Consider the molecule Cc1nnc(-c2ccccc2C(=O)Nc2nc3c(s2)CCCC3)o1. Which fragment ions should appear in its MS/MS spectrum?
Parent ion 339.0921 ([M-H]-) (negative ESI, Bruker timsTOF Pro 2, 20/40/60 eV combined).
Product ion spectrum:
{339.091[229] = C17H15N4O2S-|297.081[999] = C15H13N4OS-|282.071[29]|152.041[386] = C7H8N2S-|151.034[76] = C7H7N2S-|145.041[173] = C8H5N2O-|102.035[76] = C7H4N-}
Collision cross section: 182.2
